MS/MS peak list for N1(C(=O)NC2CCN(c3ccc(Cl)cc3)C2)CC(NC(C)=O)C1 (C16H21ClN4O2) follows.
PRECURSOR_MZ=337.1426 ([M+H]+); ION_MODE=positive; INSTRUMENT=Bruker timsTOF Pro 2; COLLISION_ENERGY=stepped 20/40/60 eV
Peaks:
strong (>30%): 115.088 [C5H11N2O+] 141.067 [C6H9N2O2+] 180.058 [C10H11ClN+] 223.065 [C11H12ClN2O+] 337.143 [C16H22ClN4O2+]
medium (5-30%): 111.001 [C6H4Cl+] 117.058 [C8H7N+] 138.012 [C7H5ClN+] 178.043 [C10H9ClN+] 195.033 [C9H8ClN2O+] 197.085 [C10H14ClN2+]
weak (<5%): 74.061 [C3H8NO+] 98.061 [C5H8NO+] 99.056 [C4H7N2O+] 130.067 [C9H8N+] 140.027 [C7H7ClN+] 143.074 [C10H9N+] 144.081 [C10H10N+] 152.027 [C8H7ClN+] 295.132 [C14H20ClN4O+]
